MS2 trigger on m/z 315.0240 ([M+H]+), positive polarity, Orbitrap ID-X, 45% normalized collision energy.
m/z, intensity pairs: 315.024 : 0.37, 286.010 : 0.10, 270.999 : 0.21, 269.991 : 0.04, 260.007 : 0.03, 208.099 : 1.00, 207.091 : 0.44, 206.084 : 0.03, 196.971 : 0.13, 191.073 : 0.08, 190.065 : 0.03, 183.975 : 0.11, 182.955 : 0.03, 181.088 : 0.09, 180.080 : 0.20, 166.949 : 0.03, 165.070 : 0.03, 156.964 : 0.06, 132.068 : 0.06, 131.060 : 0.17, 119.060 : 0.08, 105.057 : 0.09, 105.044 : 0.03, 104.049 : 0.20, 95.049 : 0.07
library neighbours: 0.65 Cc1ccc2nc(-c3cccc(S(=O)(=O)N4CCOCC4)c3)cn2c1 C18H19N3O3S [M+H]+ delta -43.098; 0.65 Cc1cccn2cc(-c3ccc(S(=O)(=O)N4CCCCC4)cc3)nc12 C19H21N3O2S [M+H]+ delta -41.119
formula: C14H11BrN4
fragments: 156.964 C6H6Br+
smiles: Nc1c(-c2ccc(Br)cc2)nnn1-c1ccccc1
